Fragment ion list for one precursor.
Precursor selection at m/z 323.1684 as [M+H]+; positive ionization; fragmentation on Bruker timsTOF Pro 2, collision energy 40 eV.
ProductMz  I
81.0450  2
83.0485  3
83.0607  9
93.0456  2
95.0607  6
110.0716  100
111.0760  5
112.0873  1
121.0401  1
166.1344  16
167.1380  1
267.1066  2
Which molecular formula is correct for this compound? C16H20F2N4O
Enter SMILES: CC(Nc1cnn(C(C)(C)C)c1)C(=O)Nc1ccc(F)cc1F
Record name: 2-[(1-tert-butyl-1H-pyrazol-4-yl)amino]-N-(2,4-difluorophenyl)propanamide
